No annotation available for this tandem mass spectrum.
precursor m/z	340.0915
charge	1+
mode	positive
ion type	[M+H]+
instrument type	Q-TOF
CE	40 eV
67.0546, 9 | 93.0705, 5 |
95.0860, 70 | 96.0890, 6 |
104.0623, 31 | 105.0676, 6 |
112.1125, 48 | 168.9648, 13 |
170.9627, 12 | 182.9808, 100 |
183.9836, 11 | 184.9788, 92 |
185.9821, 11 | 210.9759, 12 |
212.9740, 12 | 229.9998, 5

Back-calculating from [M+H]+, 340.0915 - 1.0073 yields a neutral mass of 339.0842 Da.
Allowing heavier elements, C16H22BrNO2 fits at +2.5 ppm (RDBE 6).
Diagnostic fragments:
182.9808 C8H8Br+, loss of C8H15NO2
168.9648 C7H6Br+, loss of C9H17NO2
112.1125 C7H14N+, loss of C9H9BrO2
104.0623 C8H8+, loss of C8H15BrNO2
95.0860 C7H11+, loss of C9H12BrNO2
Bond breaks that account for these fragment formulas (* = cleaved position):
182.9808 *CCc1ccccc1Br
168.9648 *Cc1ccccc1Br
112.1125 *NCC1CCCC(*)C1
104.0623 *CCc1ccccc1*
Identified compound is 3-(2-bromophenyl)-N-[(3-hydroxycyclohexyl)methyl]propanamide; C16H22BrNO2; O=C(CCc1ccccc1Br)NCC1CCCC(O)C1
